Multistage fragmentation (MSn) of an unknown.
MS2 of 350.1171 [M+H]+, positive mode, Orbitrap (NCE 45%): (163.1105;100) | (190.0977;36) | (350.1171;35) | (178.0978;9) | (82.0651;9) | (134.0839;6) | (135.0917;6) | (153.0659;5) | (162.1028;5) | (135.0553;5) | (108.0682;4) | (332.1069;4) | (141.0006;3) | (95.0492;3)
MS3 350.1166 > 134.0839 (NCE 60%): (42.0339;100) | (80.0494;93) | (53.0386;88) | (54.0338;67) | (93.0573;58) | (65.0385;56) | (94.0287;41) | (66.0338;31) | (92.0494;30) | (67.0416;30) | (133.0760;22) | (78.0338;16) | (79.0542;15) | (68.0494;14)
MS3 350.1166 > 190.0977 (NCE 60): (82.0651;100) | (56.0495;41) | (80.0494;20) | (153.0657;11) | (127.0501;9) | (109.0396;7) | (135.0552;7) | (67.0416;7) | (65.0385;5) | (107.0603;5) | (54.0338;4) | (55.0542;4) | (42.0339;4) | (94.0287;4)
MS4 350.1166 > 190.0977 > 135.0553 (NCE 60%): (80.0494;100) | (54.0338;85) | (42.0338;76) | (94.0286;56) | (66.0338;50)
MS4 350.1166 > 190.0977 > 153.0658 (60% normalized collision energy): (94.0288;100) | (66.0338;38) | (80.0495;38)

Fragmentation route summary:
C16H20N3O4S+ -(C8H10NO4S)-> C8H10N2+
C16H20N3O4S+ -(C6H8O3S)-> C10H12N3O+ -(C3H5N)-> C7H7N2O+
Q: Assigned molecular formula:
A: C16H19N3O4S
Q: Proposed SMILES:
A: Cc1[nH]c(C2CCN(S(=O)(=O)c3ccccc3)CC2)nc1C(=O)O
